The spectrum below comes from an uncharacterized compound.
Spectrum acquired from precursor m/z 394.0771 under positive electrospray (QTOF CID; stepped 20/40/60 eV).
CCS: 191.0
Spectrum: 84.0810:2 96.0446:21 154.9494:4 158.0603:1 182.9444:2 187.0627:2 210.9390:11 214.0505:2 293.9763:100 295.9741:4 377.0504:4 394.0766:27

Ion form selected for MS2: [M+H]+
Which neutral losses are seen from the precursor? H3N (ammonia) to 377.0504
Which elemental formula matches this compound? C17H20BrN3O3
Enter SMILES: Cc1cc(COc2ccc(C(=O)N3CCC(N)CC3)cc2Br)no1
